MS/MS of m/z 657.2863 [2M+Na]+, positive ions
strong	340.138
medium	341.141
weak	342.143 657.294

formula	C15H19N5O3
instrument	Bruker timsTOF Pro 2
collision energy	20/40/60 eV combined
ccs	247.6
